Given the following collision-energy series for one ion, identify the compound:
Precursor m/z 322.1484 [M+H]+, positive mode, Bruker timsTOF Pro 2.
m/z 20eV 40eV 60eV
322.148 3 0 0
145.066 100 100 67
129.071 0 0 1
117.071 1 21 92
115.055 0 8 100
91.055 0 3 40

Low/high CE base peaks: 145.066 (C10H9O+) / 115.055 (C9H7+).
{"fragments": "145.066 C10H9O+, 117.071 C9H9+, 115.055 C9H7+, 91.055 C7H7+", "formula": "C17H23NO3S", "smiles": "CC(CS(C)(=O)=O)N(C(=O)c1ccc2c(c1)CCC2)C1CC1", "name": "N-cyclopropyl-N-(1-methanesulfonylpropan-2-yl)-2,3-dihydro-1H-indene-5-carboxamide"}
